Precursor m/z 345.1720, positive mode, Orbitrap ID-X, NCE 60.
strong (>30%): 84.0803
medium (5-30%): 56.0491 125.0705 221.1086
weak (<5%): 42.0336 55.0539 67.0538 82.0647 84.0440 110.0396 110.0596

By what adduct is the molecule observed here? [M+H]+
Proposed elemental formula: C18H21FN4O2
Annotation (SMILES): Cc1cc(OC2CCCN(C(=O)Nc3ccc(F)cc3)C2)nc(C)n1
